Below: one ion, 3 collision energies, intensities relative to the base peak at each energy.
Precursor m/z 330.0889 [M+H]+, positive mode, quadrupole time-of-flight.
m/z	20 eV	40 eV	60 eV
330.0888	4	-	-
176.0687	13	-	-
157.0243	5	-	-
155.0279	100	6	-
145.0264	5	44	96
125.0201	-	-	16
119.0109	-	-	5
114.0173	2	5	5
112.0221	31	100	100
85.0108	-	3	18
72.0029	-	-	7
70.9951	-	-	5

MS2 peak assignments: 176.0687 C8H9F3N+; 155.0279 C6H7N2OS+; 145.0264 C7H4F3+; 125.0201 C7H3F2+
What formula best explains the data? C14H14F3N3OS
Molecular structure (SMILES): Cc1cnc(CNC(=O)N(C)Cc2cc(F)c(F)c(F)c2)s1
Name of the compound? 1-methyl-3-[(5-methyl-1,3-thiazol-2-yl)methyl]-1-[(3,4,5-trifluorophenyl)methyl]urea
